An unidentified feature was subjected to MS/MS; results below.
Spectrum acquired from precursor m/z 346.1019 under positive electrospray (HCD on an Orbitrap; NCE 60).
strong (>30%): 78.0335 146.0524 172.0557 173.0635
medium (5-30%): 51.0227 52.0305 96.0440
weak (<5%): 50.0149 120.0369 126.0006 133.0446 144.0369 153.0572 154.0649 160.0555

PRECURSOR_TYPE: [M+H]+. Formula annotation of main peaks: 172.0557 C11H7FN+, 160.0555 C10H7FN+, 78.0335 C5H4N+. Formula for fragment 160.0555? C10H7FN+. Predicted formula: C17H16FN3O2S. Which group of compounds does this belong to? Substituted pyrroles. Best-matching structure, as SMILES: n1cccc(S(=O)(=O)n2cc(CNC)cc2-c2ccccc2F)c1. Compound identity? Vonoprazan.
